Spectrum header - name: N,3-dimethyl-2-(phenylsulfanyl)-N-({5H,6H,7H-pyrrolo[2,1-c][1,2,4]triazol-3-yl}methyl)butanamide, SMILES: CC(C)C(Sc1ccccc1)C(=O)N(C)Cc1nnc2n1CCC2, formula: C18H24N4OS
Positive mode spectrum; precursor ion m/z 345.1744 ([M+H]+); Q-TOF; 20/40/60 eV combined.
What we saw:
# > 30 %
110.0717 [C5H8N3+] / 153.1141 [C7H13N4+]
# 5–30 %
123.0267 [C7H7S+] / 123.0797 / 151.0983 [C7H11N4+] / 165.0737 [C10H13S+] / 345.1752 [C18H25N4OS+]
# ≤ 5 %
164.1185
